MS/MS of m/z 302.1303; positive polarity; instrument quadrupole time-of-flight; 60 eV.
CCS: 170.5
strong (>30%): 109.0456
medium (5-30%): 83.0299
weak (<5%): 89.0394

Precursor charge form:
[M+H]+
Neutral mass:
301.1227
Anyone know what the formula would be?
C16H16FN3O2
Top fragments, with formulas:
109.0456 C7H6F+
What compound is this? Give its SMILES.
CN(Cc1ccccc1F)C(=O)c1cc(=O)[nH]c(C2CC2)n1
